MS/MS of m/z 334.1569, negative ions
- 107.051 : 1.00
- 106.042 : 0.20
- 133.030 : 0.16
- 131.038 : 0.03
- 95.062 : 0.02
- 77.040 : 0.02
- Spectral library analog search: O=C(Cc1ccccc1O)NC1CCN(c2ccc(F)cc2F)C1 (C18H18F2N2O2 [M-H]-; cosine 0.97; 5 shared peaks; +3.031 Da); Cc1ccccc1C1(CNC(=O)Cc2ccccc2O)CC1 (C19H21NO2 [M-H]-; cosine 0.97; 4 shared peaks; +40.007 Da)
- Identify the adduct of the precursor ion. [M-H]-
- Mass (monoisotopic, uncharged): 335.1634
- Possible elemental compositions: C12H23ClFN7O (+1.5 ppm), C11H23FN7O2P (+2.1 ppm), C20H21N3O2 (+2.4 ppm), C17H22F5N (-9.1 ppm); 37 CHNOPSFCl formulas within 10 ppm
- Chemical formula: C20H21N3O2
- Which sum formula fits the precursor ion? C20H20N3O2-
- MS2 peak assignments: 133.030 C8H5O2-, 107.051 C7H7O-
- How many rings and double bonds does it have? 12
- Annotation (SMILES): Cc1cc(C)n(-c2ccccc2CNC(=O)Cc2ccccc2O)n1
- Name: N-{[2-(3,5-dimethyl-1H-pyrazol-1-yl)phenyl]methyl}-2-(2-hydroxyphenyl)acetamide
- Instrument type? Bruker timsTOF Pro 2
- Energy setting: 60 eV
- Collision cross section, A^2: 182.8
